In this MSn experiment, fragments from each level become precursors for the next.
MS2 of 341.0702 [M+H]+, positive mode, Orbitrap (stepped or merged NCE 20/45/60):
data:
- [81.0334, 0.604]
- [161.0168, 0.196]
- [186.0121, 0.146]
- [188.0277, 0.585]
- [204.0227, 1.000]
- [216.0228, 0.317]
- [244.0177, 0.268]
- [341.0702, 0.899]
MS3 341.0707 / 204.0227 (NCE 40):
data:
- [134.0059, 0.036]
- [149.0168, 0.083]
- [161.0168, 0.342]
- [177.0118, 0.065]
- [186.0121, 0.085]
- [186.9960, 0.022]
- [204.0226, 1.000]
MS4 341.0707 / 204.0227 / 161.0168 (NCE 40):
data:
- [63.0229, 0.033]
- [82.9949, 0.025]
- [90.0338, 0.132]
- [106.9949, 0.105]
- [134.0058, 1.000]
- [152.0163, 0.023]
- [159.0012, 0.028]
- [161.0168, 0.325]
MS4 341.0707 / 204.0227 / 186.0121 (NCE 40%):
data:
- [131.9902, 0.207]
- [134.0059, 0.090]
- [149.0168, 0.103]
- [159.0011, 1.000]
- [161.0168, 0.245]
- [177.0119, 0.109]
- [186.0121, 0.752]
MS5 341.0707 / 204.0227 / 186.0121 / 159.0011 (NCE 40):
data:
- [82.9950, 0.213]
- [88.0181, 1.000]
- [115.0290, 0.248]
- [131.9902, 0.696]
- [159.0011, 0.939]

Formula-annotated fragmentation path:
C16H13N4O3S+, minus C7H7NO2 gives C9H6N3OS+, minus CHNO gives C8H5N2S+
C16H13N4O3S+, minus C7H7NO2 gives C9H6N3OS+, minus H2O gives C9H4N3S+, minus CHN gives C8H3N2S+
Proposed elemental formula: C16H12N4O3S
SMILES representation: c1cnc2sc3c(=O)n(CC(=O)NCc4ccco4)cnc3c2c1
Identify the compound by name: N-(2-furylmethyl)-2-(4-oxopyrido[3',2':4,5]thieno[3,2-d]pyrimidin-3(4H)-yl)acetamide
